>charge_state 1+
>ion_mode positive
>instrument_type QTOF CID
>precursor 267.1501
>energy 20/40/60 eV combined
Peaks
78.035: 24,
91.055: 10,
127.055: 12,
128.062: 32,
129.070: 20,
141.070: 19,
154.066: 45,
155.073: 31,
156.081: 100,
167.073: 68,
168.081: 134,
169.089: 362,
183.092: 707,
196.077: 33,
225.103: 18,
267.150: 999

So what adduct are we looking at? [M+H]+. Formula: C17H18N2O. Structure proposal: C=CCCC(=O)NCc1ccc(-c2cccnc2)cc1.
